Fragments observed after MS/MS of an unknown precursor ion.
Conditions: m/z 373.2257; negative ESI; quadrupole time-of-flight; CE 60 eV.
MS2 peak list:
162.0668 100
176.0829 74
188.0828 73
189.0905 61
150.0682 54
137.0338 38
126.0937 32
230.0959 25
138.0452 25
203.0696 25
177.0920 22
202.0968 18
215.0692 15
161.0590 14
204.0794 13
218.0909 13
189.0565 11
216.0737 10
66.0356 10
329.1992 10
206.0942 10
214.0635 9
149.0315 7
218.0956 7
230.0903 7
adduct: [M-H]-
formula: C20H30N4O3
smiles: c1(CCC(=O)N(C2CC2)C(C)C2CC2)c(C)nc(N2CCOCC2)[nH]c1=O
